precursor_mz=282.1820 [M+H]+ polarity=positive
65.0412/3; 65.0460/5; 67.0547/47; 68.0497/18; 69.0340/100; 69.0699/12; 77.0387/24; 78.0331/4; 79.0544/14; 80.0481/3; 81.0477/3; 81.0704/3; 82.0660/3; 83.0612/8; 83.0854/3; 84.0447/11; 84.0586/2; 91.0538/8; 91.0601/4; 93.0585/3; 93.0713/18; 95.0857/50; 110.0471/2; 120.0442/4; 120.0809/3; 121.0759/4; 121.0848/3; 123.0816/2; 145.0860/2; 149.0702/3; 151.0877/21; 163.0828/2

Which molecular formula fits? C14H23N3O3. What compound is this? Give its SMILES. CC(=O)NC(C)(C)c1noc(C2CCOC2C(C)C)n1. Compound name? N-(2-{5-[2-(propan-2-yl)oxolan-3-yl]-1,2,4-oxadiazol-3-yl}propan-2-yl)acetamide. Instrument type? Bruker timsTOF Pro 2. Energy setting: 60 eV. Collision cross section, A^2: 166.5.
